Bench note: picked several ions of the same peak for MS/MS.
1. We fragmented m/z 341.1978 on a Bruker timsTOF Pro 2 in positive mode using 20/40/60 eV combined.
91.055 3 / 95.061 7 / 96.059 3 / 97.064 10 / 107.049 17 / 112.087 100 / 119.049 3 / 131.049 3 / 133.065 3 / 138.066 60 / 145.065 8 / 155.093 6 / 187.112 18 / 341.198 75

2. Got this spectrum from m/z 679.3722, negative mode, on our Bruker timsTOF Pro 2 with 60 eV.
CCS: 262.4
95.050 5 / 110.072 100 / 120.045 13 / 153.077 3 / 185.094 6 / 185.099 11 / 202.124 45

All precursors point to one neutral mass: 340.1905 from 341.1978 as [M+H]+; 340.1897 from 679.3722 as [2M-H]-.
Formula: C19H24N4O2
Fragments: from the [M+H]+ precursor, 187.112 C13H15O+, 138.066 C6H8N3O+, 112.087 C5H10N3+, 107.049 C7H7O+, 97.064 C6H9O+
Smiles: Cc1cc(NC(=O)NC2CC3(CCCC3)Oc3ccccc32)n(C)n1
